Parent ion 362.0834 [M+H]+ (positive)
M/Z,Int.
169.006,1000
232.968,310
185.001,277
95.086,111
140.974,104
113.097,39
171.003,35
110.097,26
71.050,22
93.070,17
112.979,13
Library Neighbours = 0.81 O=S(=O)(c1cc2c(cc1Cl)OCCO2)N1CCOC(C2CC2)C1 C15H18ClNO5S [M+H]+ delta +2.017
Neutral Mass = 361.0751
Candidate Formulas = C11H13F2N7O3S (-2.1 ppm), C15H20ClNO5S (+2.9 ppm), C7H16ClF4N5O5 (-4.1 ppm); 114 CHNOPSFCl formulas within 10 ppm
Formula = C15H20ClNO5S
Groups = sulfonamide; benzene ring; aryl chloride
Smiles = O=S(=O)(NCCC1CCCCO1)c1cc2c(cc1Cl)OCCO2
Name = 7-chloro-N-[2-(oxan-2-yl)ethyl]-2,3-dihydro-1,4-benzodioxine-6-sulfonamide
Instrument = Bruker timsTOF Pro 2
Collision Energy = 40 eV
Ccs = 177.5
